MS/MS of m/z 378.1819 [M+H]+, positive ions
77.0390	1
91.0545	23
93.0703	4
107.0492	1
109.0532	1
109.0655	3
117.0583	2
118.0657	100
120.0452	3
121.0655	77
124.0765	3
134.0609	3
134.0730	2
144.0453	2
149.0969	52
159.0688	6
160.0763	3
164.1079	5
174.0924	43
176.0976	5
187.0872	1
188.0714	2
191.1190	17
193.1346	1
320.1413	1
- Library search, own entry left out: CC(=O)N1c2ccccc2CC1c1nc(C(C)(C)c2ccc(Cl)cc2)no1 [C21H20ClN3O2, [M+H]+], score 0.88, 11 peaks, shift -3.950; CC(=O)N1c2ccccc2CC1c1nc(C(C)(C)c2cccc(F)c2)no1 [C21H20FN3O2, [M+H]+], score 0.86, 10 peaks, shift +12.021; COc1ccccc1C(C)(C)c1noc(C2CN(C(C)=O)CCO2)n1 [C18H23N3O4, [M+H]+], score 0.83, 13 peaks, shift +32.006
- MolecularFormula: C22H23N3O3
- Main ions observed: 149.0969 C10H13O+, 118.0657 C8H8N+, 91.0545 C7H7+
- Inferred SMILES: COc1ccccc1C(C)(C)c1noc(C2Cc3ccccc3N2C(C)=O)n1
- Instrument: Bruker timsTOF Pro 2
- Which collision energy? 40 eV
- CCS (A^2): 185.8
